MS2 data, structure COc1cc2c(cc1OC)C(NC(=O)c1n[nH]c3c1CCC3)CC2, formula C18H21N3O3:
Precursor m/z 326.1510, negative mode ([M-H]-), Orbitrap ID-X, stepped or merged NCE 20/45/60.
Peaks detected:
41.998 35
52.019 204
105.045 109
107.061 243
130.065 20
150.066 37
161.047 95
162.055 30
176.071 96
190.086 40
296.103 21
326.151 999
